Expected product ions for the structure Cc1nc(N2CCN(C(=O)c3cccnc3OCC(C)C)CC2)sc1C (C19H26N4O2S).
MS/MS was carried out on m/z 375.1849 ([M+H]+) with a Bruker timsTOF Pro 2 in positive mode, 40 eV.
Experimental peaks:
(94.0295 8) [C5H4NO+]; (122.0247 100) [C6H4NO2+]; (155.0653 3) [C7H11N2S+]; (165.0662 2) [C8H9N2O2+]; (178.0869 3) [C10H12NO2+]; (198.1069 25) [C9H16N3S+]; (319.1224 3) [C15H19N4O2S+]
